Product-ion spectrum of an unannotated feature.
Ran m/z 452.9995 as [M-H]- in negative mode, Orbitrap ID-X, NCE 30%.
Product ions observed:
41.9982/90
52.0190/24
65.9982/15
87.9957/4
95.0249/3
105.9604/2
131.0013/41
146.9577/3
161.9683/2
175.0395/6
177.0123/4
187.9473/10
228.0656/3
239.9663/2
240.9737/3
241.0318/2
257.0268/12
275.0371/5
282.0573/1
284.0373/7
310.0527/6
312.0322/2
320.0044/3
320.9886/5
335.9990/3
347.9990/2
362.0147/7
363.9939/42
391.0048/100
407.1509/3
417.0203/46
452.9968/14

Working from [M-H]-: M = 452.9995 + 1.0073 = 454.0068 Da.
210 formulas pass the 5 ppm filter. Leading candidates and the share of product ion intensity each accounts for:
C11H21Cl2N4O5PS2 -0.1 ppm, 89%
C13H12F2N4O8S2 +0.7 ppm, 89%
C18H11N6O3PS2 -0.9 ppm, 89%
C18H15ClN2O6S2 +1.7 ppm, 98%
Alternative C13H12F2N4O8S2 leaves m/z 417.0203 unexplained; C18H15ClN2O6S2 annotates it as C18H13N2O6S2-.
In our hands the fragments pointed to C18H15ClN2O6S2: +1.7 ppm, RDBE 12.
The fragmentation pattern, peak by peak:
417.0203 C18H13N2O6S2-, loss of hydrogen chloride (ClH)
187.9473 C5H2NO3S2-, loss of C13H12ClNO3
131.0013 C4H4ClN2O-, loss of C14H10O5S2
87.9957 C3H3ClN-, loss of C15H11NO6S2
65.9982 C3NO-, loss of C15H14ClNO5S2
52.0190 C3H2N-, loss of C15H12ClNO6S2
Likely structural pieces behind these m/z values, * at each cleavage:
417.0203 *c1c(C)noc1NS(=O)(=O)c1ccsc1C(=O)Cc1cc2c(cc1C)OCO2
187.9473 *NS(=O)(=O)c1ccsc1C(*)=O
131.0013 *Nc1onc(C)c1Cl
On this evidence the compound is Sitaxsentan (C18H15ClN2O6S2), SMILES Cc1cc2c(cc1CC(=O)c1sccc1S(=O)(=O)Nc1onc(C)c1Cl)OCO2.
